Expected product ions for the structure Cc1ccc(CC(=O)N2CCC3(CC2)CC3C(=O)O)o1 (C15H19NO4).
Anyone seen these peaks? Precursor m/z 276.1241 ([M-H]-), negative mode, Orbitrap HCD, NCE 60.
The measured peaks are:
>30%: 154.087. 5-30%: 41.003	41.998	81.034	93.034	95.050. <5%: 57.034	80.026	121.029	162.091.
